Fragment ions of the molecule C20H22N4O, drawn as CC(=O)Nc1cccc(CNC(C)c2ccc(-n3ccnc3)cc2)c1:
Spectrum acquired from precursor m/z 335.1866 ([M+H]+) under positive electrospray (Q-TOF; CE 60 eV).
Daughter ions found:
171.092   1.000
172.088   0.991
145.077   0.413
156.069   0.238
144.069   0.211
117.070   0.207
144.081   0.195
118.066   0.188
